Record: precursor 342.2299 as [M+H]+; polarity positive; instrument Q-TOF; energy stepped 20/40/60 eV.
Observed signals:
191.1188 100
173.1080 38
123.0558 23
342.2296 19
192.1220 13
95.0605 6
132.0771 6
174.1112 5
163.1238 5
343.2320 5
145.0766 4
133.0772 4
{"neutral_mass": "341.2216", "precursor_ion": "C19H28N5O+", "formula": "C19H27N5O", "rdbe": "9", "smiles": "Cn1cc(C(=O)N2CCCC(n3cccn3)C2)c(C2CCCCC2)n1"}
